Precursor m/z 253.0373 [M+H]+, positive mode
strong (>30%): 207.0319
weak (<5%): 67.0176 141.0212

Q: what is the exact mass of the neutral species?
252.0302
Composition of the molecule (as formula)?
C11H9ClN2O3
MS2 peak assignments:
207.0319 C10H8ClN2O+
Output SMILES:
O=C(O)CC1=NN(c2cccc(Cl)c2)C(=O)C1
Instrument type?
Orbitrap ID-X
CE:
30% (normalized)
